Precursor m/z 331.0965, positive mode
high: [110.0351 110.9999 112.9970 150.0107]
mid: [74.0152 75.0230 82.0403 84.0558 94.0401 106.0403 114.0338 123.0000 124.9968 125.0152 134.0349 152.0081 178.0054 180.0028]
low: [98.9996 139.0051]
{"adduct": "[M+H]+", "formula": "C16H15ClN4O2", "precursor_ion": "C16H16ClN4O2+", "fragments": "178.0054 C9H5ClNO+, 150.0107 C8H5ClN+, 110.9999 C6H4Cl+, 110.0351 C4H4N3O+, 106.0403 C5H4N3+, 84.0558 C3H6N3+, 82.0403 C3H4N3+, 75.0230 C6H3+", "diagnostic_ions": "125.0152 = chlorobenzyl", "groups": "amide; benzene ring; pyrazole; aryl chloride", "smiles": "CCCn1nccc1NC(=O)c1cc(-c2cccc(Cl)c2)no1", "instrument": "Bruker timsTOF Pro 2", "collision_energy": "60 eV", "ccs": "186.7"}
